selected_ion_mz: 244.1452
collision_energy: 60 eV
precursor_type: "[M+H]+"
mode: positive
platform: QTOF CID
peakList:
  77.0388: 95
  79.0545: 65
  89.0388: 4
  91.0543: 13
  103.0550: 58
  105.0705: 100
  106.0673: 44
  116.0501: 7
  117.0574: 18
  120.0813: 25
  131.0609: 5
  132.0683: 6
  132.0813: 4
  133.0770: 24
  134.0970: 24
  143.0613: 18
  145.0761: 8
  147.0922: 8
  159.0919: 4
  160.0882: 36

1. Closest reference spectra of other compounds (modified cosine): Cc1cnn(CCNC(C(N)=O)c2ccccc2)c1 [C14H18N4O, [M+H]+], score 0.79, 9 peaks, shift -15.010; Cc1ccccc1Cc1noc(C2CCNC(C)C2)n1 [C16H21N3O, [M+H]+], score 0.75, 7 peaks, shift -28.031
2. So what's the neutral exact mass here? 243.1372
3. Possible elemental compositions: C11H18FN3O2 (-1.6 ppm), C14H17N3O (+3.1 ppm), C12H22NO2P (-3.7 ppm); 8 CHNOPSFCl formulas within 10 ppm
4. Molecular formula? C14H17N3O
5. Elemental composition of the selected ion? C14H18N3O+
6. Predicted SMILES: Cc1cccc(C)c1NCc1noc(C2CC2)n1
